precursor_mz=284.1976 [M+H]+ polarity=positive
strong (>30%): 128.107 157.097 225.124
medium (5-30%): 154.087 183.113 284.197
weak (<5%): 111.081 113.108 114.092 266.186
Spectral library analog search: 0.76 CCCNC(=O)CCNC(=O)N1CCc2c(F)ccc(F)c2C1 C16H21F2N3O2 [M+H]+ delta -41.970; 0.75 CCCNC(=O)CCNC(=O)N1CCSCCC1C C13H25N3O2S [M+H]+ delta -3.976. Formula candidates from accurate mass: C14H25N3O3 (+2.6 ppm), C12H27F2N3S (+3.3 ppm), C8H26N7O2P (+6.2 ppm); 8 CHNOPSFCl formulas within 10 ppm. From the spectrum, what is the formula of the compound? C14H25N3O3. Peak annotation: 225.124 C11H17N2O3+; 183.113 C9H15N2O2+; 157.097 C7H13N2O2+; 154.087 C8H12NO2+; 128.107 C7H14NO+. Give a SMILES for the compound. CCCNC(=O)CCNC(=O)N1CCC2(CCOC2)C1. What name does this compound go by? 3-({2-oxa-7-azaspiro[4.4]nonane-7-carbonyl}amino)-N-propylpropanamide. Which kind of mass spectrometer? Bruker timsTOF Pro 2. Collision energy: 20 eV. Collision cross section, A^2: 174.8.
